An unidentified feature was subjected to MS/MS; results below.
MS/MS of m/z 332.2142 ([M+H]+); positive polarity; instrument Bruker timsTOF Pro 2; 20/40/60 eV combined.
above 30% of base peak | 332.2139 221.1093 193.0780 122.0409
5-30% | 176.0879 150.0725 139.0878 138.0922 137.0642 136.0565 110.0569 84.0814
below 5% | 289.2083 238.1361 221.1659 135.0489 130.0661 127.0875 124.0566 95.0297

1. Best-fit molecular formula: C19H26FN3O
2. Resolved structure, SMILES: O=C(NCC1(C2CC2)CC1)N1CCC(Nc2ccccc2F)CC1
